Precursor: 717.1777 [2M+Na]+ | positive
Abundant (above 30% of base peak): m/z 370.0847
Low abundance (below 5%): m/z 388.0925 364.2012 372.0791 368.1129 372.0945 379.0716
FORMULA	C16H17N3O4S
INSTRUMENT	Bruker timsTOF Pro 2
COLLISION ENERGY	40 eV
CCS	249.7
